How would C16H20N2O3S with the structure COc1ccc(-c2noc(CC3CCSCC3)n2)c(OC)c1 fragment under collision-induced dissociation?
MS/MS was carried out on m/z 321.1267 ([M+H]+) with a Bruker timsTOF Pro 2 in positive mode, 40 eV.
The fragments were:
abundant (>30%)	99.0269 [C5H7S+] / 115.0584 [C6H11S+]
less abundant (5-30%)	81.0705 [C6H9+] / 124.0763 / 143.0531 / 149.0350 / 150.0556 / 152.0708 / 179.0820 [C9H11N2O2+]
low abundance (<5%)	123.0445 [C7H7O2+] / 125.0604 [C7H9O2+] / 164.0582 [C8H8N2O2+]
Ion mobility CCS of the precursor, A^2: 177.5
